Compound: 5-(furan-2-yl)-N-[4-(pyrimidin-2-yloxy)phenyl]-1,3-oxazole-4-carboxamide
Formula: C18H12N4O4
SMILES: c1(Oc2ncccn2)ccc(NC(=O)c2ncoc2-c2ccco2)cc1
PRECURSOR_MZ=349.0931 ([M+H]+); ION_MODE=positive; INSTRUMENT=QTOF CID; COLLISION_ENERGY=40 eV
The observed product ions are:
mass: 78.034, 95.013, 106.029, 134.024, 162.019
height: 7, 2, 91, 16, 100
annotation: C5H4N+, -, C6H4NO+, C7H4NO2+, C8H4NO3+
